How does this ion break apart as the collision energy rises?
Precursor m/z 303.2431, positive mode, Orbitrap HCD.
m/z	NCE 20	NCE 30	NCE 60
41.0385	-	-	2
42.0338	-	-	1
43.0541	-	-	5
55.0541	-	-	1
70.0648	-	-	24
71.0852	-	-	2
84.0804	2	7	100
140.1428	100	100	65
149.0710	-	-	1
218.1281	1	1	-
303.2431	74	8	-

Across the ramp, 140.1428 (C9H18N+) is the base peak at the low end and 84.0804 (C5H10N+) at the high end.
adduct	[M+H]+
fragments	140.1428 C9H18N+, 84.0804 C5H10N+, 70.0648 C4H8N+
formula	C19H30N2O
smiles	Cc1cc(C)c(NC(=O)C2CCCN2CCC(C)C)c(C)c1
